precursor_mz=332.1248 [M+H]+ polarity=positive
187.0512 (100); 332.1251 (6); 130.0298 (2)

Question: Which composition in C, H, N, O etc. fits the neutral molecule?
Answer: C16H17N3O5
Question: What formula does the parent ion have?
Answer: C16H18N3O5+
Question: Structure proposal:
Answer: Cc1noc(-c2ccccc2C(=O)N2CCOC(CC(=O)O)C2)n1
Question: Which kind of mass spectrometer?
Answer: Bruker timsTOF Pro 2
Question: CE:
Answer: 20 eV
Question: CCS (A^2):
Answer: 171.8
